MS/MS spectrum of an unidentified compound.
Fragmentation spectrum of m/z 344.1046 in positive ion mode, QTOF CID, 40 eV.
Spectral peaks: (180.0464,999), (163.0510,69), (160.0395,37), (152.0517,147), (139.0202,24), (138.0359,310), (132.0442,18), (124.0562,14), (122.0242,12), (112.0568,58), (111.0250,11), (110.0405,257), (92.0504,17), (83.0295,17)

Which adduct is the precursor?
[M+H]+
Computed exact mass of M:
343.0968
Parent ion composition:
C17H15FN3O4+
For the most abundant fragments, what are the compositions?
180.0464 C9H7FNO2+; 138.0359 C7H5FNO+; 110.0405 C6H5FN+
Give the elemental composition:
C17H14FN3O4
Candidate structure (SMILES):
CC(=O)Nc1cc(C(=O)Nc2ccc3c(c2)oc(=O)n3C)ccc1F
